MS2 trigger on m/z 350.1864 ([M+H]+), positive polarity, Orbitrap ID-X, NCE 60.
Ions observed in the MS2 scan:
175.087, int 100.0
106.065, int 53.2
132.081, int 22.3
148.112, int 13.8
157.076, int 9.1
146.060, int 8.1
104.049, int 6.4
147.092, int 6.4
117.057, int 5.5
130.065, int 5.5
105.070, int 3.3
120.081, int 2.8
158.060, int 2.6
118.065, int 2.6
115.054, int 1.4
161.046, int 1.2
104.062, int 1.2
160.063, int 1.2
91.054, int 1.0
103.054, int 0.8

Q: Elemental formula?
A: C21H23N3O2
Q: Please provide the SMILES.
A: CC1CCc2ccccc2N1C(=O)CNc1ccc2c(c1)C(=O)NCC2
